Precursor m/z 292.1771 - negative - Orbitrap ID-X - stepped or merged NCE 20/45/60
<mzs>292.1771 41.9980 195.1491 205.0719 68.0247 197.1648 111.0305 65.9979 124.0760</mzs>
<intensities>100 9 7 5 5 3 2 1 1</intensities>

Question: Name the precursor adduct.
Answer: [M-H]-
Question: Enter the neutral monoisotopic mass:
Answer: 293.1852
Question: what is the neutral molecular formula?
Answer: C14H23N5O2
Question: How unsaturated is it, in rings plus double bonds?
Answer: 6
Question: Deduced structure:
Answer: CC(C)C(C)NC(=O)C1CCN(C(=O)c2cn[nH]n2)CC1
